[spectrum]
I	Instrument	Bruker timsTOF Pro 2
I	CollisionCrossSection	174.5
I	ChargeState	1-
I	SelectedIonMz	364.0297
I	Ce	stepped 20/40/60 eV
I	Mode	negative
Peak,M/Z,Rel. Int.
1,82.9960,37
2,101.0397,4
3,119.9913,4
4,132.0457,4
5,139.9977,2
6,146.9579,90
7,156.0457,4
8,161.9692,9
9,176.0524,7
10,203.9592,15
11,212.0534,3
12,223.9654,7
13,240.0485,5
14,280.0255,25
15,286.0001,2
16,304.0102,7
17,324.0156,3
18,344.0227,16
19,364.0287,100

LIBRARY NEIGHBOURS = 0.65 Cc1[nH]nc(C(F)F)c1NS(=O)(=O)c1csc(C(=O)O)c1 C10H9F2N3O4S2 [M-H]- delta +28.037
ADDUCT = [M-H]-
CANDIDATE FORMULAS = C14H14F3NO3S2 (+0.7 ppm), C18H9FN3O3P (+1.2 ppm), C12H11F3N3O5P (-5.1 ppm), C14H18Cl2NO4P (+5.3 ppm), C19H8FNO6 (+9.3 ppm); 140 CHNOPSFCl formulas within 10 ppm
FORMULA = C14H14F3NO3S2
RDBE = 7
SMILES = Cc1ccc(CNS(=O)(=O)c2ccsc2)c(OCC(F)(F)F)c1
